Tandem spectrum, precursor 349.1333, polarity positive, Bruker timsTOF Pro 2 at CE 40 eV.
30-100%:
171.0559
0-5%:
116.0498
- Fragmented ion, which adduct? [M+H]+
- Candidate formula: C16H20N4O3S
- Can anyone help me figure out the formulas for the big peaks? 171.0559 C10H7N2O+
- Which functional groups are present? amide, sulfonamide, benzene ring, piperazine, pyrazole
- Chemical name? 1-(ethanesulfonyl)-4-(1-phenyl-1H-pyrazole-3-carbonyl)piperazine
- Top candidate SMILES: n1(-c2ccccc2)ccc(C(=O)N2CCN(S(=O)(=O)CC)CC2)n1
